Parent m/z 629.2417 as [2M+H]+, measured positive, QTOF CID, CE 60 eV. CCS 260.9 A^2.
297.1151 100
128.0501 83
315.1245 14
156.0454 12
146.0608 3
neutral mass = 314.1168
formula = C19H14N4O
smiles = c1cc(C(=O)Nc2cccc(-c3ccn[nH]3)c2)nc2ccccc12
name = N-[3-(1H-pyrazol-5-yl)phenyl]quinoline-2-carboxamide
